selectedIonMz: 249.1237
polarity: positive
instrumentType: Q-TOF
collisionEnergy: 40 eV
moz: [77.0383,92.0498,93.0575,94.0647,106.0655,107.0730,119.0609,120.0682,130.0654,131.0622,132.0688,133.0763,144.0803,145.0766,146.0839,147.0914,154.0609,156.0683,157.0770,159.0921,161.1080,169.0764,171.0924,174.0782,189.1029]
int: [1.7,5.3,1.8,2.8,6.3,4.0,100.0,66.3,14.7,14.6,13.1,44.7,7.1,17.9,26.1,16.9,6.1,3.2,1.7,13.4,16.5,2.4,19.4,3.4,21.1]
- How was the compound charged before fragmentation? [M+H]+
- Give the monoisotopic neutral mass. 248.1161
- Ion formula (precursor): C13H17N2O3+
- Annotated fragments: 189.1029 C11H13N2O+, 171.0924 C11H11N2+, 147.0914 C9H11N2+, 146.0839 C9H10N2+, 145.0766 C9H9N2+, 133.0763 C8H9N2+, 120.0682 C7H8N2+, 119.0609 C7H7N2+
- What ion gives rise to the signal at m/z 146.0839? C9H10N2+
- The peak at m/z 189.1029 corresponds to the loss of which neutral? C2H4O2
- Which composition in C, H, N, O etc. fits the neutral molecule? C13H16N2O3
- Rings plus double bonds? 7
- Functional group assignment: amide; lactam; methoxy; benzene ring
- 2D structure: COCC(=O)Nc1ccccc1N1CCCC1=O
